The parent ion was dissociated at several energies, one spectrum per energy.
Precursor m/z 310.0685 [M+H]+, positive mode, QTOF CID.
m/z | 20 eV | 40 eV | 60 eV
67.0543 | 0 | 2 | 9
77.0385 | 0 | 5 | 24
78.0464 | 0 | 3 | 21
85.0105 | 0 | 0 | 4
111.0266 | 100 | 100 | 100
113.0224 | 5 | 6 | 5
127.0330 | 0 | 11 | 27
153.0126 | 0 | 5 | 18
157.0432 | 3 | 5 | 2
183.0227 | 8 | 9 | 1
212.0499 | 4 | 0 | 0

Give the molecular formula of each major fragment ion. 153.0126 C6H5N2OS+, 127.0330 C5H7N2S+, 111.0266 C6H7S+
Molecular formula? C13H15N3O2S2
2D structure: c12nc(NC(=O)NCc3ccc(C)s3)sc1COCC2
